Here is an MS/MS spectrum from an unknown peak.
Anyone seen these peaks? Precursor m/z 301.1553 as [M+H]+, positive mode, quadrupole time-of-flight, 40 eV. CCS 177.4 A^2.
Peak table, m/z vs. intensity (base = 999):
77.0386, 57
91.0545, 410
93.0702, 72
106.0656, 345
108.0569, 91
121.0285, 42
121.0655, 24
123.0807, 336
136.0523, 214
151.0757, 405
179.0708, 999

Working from [M+H]+: M = 301.1553 - 1.0073 = 300.1480 Da.
How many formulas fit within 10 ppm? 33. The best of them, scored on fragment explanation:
C14H21FN2O4 -1.7 ppm, 100%
C17H20N2O3 +2.1 ppm, 100%
C12H21ClN6O +5.0 ppm, 100%
C11H21N6O2P +5.5 ppm, 100%
C14H24N2O3S -9.1 ppm, 100%
Candidate C17H20N2O3 preferred (+2.1 ppm, RDBE 9); candidates such as C14H21FN2O4 achieve the same coverage only with more heteroatom kinds.
Taking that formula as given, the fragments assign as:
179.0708 C10H11O3+, loss of C7H10N2
151.0757 C9H11O2+, loss of C8H10N2O
123.0807 C8H11O+, loss of C9H10N2O2
106.0656 C7H8N+, loss of C10H13NO3
91.0545 C7H7+, loss of C10H14N2O3
Cleavage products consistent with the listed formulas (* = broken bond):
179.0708 *C(=O)c1cc(OC)c(C)c(OC)c1
151.0757 *c1cc(OC)c(C)c(OC)c1
106.0656 *CCc1ccccn1
Structure: COc1cc(C(=O)NCCc2ccccn2)cc(OC)c1C (C17H20N2O3).
